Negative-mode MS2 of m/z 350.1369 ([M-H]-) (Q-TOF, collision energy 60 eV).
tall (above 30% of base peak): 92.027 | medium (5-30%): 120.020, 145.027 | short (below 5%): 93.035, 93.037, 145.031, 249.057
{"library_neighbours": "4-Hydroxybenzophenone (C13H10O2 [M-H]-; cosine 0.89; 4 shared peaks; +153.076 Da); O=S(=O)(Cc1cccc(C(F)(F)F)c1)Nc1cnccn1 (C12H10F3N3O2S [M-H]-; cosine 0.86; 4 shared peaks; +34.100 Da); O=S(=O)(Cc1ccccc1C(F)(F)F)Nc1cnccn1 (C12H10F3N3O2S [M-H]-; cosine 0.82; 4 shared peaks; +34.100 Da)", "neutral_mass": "351.1446", "formula": "C19H20F3NO2", "precursor_ion": "C19H19F3NO2-", "fragments": "145.031 C9H5O2-; 145.027 C7H4F3-", "smiles": "CC(C)OCc1ccc(C(=O)NCc2cccc(C(F)(F)F)c2)cc1"}
